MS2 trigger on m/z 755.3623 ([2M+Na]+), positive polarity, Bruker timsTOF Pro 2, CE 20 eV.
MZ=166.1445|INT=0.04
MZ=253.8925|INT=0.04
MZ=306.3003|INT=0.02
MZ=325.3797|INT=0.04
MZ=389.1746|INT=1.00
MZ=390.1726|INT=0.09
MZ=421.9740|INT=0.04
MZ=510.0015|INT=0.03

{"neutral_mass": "366.1856", "formula": "C21H23FN4O", "fragments": "389.1746 C21H23FN4NaO+"}
